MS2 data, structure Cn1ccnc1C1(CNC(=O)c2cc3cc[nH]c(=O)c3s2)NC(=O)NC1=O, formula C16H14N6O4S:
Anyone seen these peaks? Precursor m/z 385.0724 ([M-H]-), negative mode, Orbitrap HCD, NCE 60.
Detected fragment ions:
| m/z | rel. int. | ion |
|---|---|---|
| 41.9981 | 80 | CNO- |
| 94.0657 | 22 |  |
| 122.0606 | 100 |  |
| 134.0242 | 19 |  |
| 149.0112 | 15 |  |
| 179.0568 | 22 | C7H7N4O2- |
| 216.0659 | 57 |  |
| 255.0770 | 15 |  |
